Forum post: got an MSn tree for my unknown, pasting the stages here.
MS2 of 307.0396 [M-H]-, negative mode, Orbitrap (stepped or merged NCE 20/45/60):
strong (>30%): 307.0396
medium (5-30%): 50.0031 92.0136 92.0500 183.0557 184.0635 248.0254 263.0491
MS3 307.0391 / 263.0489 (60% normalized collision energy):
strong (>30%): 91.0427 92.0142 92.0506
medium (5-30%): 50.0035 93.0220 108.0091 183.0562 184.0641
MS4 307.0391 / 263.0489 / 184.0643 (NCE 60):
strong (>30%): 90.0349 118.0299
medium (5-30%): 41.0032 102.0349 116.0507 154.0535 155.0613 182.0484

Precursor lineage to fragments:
C13H11N2O5S-, minus CO2 gives C12H11N2O3S-
Formula: C13H12N2O5S
Smiles: COc1ccc(S(=O)(=O)Nc2ccc(C(=O)O)cc2)cn1
